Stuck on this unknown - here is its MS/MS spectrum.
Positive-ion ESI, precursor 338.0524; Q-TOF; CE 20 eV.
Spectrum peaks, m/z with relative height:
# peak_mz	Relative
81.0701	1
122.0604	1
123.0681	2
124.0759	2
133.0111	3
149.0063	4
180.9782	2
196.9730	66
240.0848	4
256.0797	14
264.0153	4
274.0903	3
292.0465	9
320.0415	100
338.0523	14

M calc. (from [M+H]+): 338.0524 - 1.0073 = 337.0451 Da
10 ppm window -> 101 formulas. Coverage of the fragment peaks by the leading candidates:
C7H17ClFN5O3S2 +1.7 ppm, 96%
C9H14F3NO7S +2.4 ppm, 99%
C15H15NO4S2 +2.6 ppm, 100%
C12H11ClF3N3O3 +3.0 ppm, 88%
C11H11F3N3O4P +3.5 ppm, 90%
On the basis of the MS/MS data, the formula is C15H15NO4S2 (+2.6 ppm; 9 rings and double bonds).
With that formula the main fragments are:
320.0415 C15H14NO3S2+, loss of water (H2O)
292.0465 C14H14NO2S2+, loss of formic acid (or H2O + CO) (CH2O2)
264.0153 C12H10NO2S2+, loss of C3H6O2
196.9730 C8H5O2S2+, loss of C7H11NO2
Give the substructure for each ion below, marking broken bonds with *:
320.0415 *C(=O)C1CC2CCC1N2S(=O)(=O)c1csc2ccccc12
292.0465 *C1CC2CCC1N2S(=O)(=O)c1csc2ccccc12
264.0153 *C1CCC(*)N1S(=O)(=O)c1csc2ccccc12
196.9730 *S(=O)(=O)c1csc2ccccc12
The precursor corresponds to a C15H15NO4S2 species with structure O=C(O)C1CC2CCC1N2S(=O)(=O)c1csc2ccccc12.
